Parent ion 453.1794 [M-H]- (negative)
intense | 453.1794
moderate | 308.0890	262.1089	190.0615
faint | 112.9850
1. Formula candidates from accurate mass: C24H22N8O2 (+0.2 ppm), C23H26F4N2O3 (-2.8 ppm), C19H30F4N4S2 (+4.1 ppm); 111 CHNOPSFCl formulas within 5 ppm
2. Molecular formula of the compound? C24H22N8O2
3. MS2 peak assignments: 262.1089 C15H12N5-; 190.0615 C9H8N3O2-
4. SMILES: Cn1c(=O)[nH]c2ccc(C(=O)NCCC3CN(c4ncnc5[nH]ncc45)c4ccccc43)cc21
5. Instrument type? Orbitrap ID-X
6. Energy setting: 20% (normalized)
